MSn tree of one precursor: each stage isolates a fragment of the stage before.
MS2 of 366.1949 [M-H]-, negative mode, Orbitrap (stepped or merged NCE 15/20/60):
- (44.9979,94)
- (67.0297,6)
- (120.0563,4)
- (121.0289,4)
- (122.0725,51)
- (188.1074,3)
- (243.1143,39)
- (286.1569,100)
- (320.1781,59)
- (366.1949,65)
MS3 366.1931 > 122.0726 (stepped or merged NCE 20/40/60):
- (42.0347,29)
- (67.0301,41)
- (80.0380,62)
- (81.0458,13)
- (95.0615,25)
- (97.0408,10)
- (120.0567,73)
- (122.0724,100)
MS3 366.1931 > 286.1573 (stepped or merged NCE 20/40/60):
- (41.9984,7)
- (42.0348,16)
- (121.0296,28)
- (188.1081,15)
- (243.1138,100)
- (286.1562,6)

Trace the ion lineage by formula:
C20H24N5O2- -(C14H16N2O2)-> C6H8N3-
C20H24N5O2- -(C4H4N2)-> C16H20N3O2-
FORMULA: C20H25N5O2
SMILES: c12cncn1CCN(C(=O)NCc1ccc(C(=O)N3CCCCC3)cc1)C2
